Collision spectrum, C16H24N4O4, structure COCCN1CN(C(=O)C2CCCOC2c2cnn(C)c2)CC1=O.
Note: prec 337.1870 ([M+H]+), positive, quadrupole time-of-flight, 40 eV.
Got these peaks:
{88.076, 0.25}; {94.066, 0.07}; {95.061, 1.00}; {108.081, 0.11}; {109.040, 0.29}; {113.071, 0.11}; {121.077, 0.45}; {122.074, 0.09}; {133.076, 0.22}; {134.084, 0.17}; {143.082, 0.18}; {147.092, 0.20}; {149.108, 0.64}; {165.066, 0.35}; {165.103, 0.07}; {167.119, 0.09}; {175.086, 0.07}; {193.098, 0.30}; {195.113, 0.07}; {222.124, 0.09}
CCS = 168.8
